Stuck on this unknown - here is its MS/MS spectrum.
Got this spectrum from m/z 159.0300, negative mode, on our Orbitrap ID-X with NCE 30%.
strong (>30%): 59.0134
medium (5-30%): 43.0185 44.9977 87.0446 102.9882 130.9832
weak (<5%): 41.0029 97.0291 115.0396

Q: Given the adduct [M-H]-, what is the neutral mass? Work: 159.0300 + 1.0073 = 160.0373 Da.
Of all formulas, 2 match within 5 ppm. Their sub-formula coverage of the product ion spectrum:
C6H8O5 +0.6 ppm, 79%
C7H12S2 -4.8 ppm, 0%
The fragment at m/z 59.0134 argues against C7H12S2, since only C6H8O5 gives a fit, namely C2H3O2-.
The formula C6H8O5 best accounts for the observed fragments, at +0.6 ppm and RDBE 3.
Fragment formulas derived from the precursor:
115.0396 C5H7O3-, loss of carbon dioxide (CO2)
87.0446 C4H7O2-, loss of C2O3
59.0134 C2H3O2-, loss of C4H4O3; acetate or sugar cross-ring ion
44.9977 CHO2-, loss of C5H6O3
43.0185 C2H3O-, loss of C4H4O4
Pathway/superclass/class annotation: Fatty acids / Fatty Acids and Conjugates
What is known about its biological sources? Homo sapiens
Confirmed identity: 2-Oxoadipic acid, C6H8O5, C(CC(=O)O)CC(=O)C(=O)O
